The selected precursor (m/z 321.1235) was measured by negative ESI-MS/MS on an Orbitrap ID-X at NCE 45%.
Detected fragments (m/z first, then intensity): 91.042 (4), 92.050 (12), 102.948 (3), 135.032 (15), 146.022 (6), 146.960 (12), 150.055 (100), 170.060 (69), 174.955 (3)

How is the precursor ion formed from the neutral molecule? [M-H]-. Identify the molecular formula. C19H18N2O3. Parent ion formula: C19H17N2O3-. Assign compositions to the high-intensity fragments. 170.060 C11H8NO-; 150.055 C8H8NO2-; 135.032 C7H5NO2-. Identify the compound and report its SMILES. COC(=O)c1cccc(NC(=O)CCc2cccc3[nH]ccc23)c1. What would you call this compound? METHYL 3-[3-(1H-INDOL-4-YL)PROPANAMIDO]BENZOATE.
